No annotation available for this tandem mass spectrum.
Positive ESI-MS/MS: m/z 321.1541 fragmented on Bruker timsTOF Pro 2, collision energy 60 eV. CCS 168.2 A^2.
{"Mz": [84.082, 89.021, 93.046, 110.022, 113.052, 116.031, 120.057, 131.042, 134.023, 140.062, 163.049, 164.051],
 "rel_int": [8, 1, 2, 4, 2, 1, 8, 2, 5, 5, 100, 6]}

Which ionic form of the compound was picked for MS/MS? [M+H]+
State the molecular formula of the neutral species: C13H19F3N4O2
Which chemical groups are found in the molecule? methoxy, urea, pyrazole, trifluoromethyl
Connectivity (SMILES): COC1(CNC(=O)NCc2cn(C)nc2C(F)(F)F)CCC1
